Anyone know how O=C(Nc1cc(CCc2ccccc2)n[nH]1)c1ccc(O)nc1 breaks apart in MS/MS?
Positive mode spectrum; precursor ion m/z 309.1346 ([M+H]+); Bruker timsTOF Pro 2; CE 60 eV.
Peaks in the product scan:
```
#1 77.0390(15)
#2 78.0346(12)
#3 79.0296(13)
#4 79.0541(14)
#5 80.0381(14)
#6 94.0294(79)
#7 96.0451(12)
#8 96.0560(25)
#9 97.0643(91)
#10 103.0544(10)
#11 105.0706(36)
#12 110.0714(14)
#13 122.0240(100)
#14 143.0602(48)
#15 172.0755(19)
#16 200.0701(32)
```
